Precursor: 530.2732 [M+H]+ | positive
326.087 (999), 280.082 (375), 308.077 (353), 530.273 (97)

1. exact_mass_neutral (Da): 529.2676
2. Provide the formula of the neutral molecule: C29H39NO8
3. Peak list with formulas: 326.087 C14H16NO8+, 308.077 C14H14NO7+, 280.082 C13H14NO6+
4. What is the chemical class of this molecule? Organic acids and derivatives > Carboxylic acids and derivatives > Amino acids, peptides, and analogues
5. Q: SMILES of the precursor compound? COc1cc2c(c(O)c1OCC=C(C)CCC=C(C)CCC=C(C)C)CN(C(CCC(=O)O)C(=O)O)C2=O
6. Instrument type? Orbitrap ID-X
7. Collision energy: NCE 15
